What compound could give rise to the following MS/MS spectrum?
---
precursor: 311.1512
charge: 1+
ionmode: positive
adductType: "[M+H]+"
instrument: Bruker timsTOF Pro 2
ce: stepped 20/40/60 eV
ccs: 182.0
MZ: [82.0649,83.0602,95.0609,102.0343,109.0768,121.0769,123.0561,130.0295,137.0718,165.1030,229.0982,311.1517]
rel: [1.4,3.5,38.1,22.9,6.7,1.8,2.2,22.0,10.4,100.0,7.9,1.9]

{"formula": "C17H18N4O2", "smiles": "Cn1cc(C2OCCCC2NC(=O)c2ccc(C#N)cc2)cn1", "name": "4-cyano-N-[(2R,3S)-2-(1-methyl-1H-pyrazol-4-yl)oxan-3-yl]benzamide"}
